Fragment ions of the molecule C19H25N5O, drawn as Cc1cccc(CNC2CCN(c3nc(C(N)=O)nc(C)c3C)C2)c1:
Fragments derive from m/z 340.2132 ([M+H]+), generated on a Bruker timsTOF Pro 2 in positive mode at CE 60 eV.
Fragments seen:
77.0398 17
79.0556 18
93.0465 6
103.0554 16
105.0709 100
130.0660 2
134.0727 7
146.0719 5
147.0921 2
148.0885 3
157.0769 3
162.0927 4
163.0982 3
174.1024 4
189.1143 3
CCS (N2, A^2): 183.9
